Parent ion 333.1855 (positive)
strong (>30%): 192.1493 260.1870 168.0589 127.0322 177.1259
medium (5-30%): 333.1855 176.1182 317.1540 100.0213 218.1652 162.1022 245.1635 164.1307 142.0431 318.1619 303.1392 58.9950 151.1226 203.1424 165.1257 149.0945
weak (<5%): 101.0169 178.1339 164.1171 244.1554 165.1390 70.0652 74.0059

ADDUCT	[M+H]+
FORMULA	C16H24N6S
SMILES	Cc1nc(N2CCN(c3nc(C)ns3)CC2)cc(C(C)(C)C)n1
INSTRUMENT	Orbitrap ID-X
COLLISION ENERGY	NCE 60
